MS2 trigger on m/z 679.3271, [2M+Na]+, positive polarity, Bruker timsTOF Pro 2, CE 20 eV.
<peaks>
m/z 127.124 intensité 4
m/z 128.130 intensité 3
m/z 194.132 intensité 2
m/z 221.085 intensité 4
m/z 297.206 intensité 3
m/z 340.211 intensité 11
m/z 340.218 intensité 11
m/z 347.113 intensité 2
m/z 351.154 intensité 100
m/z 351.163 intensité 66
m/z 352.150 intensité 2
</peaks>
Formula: C18H21FN4O
Smiles: C1CN(C(=O)c2ccc(C)c(F)c2)CC1N(C)Cc1ncccn1
Name: 1-(3-fluoro-4-methylbenzoyl)-N-methyl-N-[(pyrimidin-2-yl)methyl]pyrrolidin-3-amine
